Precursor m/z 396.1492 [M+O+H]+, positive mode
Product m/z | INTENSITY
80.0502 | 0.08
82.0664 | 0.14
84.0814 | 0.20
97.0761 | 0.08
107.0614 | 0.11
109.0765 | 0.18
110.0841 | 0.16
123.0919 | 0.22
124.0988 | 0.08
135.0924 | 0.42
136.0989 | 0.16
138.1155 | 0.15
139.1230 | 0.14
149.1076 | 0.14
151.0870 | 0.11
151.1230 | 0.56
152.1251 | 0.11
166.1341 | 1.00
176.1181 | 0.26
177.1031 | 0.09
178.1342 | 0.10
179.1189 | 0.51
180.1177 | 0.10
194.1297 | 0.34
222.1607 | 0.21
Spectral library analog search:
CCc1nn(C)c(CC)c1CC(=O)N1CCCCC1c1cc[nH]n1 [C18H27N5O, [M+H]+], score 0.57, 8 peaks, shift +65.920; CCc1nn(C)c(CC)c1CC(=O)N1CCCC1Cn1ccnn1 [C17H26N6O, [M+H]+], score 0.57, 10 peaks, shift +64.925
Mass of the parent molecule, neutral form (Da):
379.1463
Best-fit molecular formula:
C19H23ClFN3O2
Parent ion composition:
C19H24ClFN3O3+
Connectivity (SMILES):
CC(Oc1ccc(F)cc1Cl)C(=O)N1CCc2c(nc(C(C)C)n2C)C1
Instrument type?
Bruker timsTOF Pro 2
Energy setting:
60 eV
Collision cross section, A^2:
188.8
